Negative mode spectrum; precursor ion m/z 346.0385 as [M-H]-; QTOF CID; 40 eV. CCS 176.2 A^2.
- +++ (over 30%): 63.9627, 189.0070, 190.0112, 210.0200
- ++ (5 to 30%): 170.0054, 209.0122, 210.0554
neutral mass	347.0461
precursor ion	C14H14F2NO3S2-
fragments	63.9627 O2S-
formula	C14H15F2NO3S2
rdbe	7
groups	sulfone, alcohol, benzene ring, thiazole, aryl fluoride
smiles	OCC(C)CS(=O)(=O)Cc1nc(-c2c(F)cccc2F)cs1
